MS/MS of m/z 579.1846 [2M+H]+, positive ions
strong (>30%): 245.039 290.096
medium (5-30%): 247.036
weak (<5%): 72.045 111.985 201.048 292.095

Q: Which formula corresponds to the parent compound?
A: C14H15N3O2S
Q: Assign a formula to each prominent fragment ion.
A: 111.985 C4H2NOS+
Q: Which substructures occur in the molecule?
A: amide; benzene ring; thiazole
Q: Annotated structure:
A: Cc1ccc(NC(=O)c2cscn2)cc1C(=O)N(C)C
Q: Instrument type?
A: Bruker timsTOF Pro 2
Q: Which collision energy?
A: 40 eV
Q: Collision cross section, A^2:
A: 229.1
